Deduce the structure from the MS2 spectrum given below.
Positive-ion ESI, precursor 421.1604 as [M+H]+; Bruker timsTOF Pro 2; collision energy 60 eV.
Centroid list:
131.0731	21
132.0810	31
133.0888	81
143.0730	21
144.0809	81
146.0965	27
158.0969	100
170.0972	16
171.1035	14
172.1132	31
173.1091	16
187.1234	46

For [M+H]+ the neutral molecule weighs 421.1604 - 1.0073 = 420.1531.
Accurate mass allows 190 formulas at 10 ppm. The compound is C21H25FN2O4S (+2.9 ppm, 10 rings plus double bonds).
Taking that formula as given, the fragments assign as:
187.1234 C12H15N2+, loss of C9H11FO4S
158.0969 C11H12N+, loss of C10H14FNO4S
146.0965 C10H12N+, loss of C11H14FNO4S
144.0809 C10H10N+, loss of C11H16FNO4S
143.0730 C10H9N+, loss of C11H17FNO4S
133.0888 C9H11N+, loss of C12H15FNO4S
132.0810 C9H10N+, loss of C12H16FNO4S
131.0731 C9H9N+, loss of C12H17FNO4S
The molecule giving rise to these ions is COc1cc(F)c(S(=O)(=O)N2c3ccc(C)cc3C3CN(C)CCC32)cc1OC (C21H25FN2O4S).
